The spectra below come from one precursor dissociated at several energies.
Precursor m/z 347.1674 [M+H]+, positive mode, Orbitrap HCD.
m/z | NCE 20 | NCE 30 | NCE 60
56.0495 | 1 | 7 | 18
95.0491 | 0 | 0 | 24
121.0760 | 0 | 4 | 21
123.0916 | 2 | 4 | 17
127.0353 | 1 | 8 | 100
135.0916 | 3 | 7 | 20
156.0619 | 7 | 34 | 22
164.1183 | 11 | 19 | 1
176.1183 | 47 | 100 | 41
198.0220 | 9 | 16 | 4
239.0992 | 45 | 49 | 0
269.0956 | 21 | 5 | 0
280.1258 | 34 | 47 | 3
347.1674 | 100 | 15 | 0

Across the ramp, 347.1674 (C18H21F2N4O+) is the base peak at the low end and 127.0353 (C7H5F2+) at the high end.
Top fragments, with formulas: 269.0956 C15H12FN3O+; 239.0992 C12H13F2N2O+; 176.1183 C10H14N3+; 164.1183 C9H14N3+; 156.0619 C8H8F2N+; 135.0916 C8H11N2+; 127.0353 C7H5F2+; 123.0916 C7H11N2+. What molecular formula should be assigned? C18H20F2N4O. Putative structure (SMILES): O=C(CN1CCn2nc(C3CC3)cc2C1)NCc1cc(F)cc(F)c1.
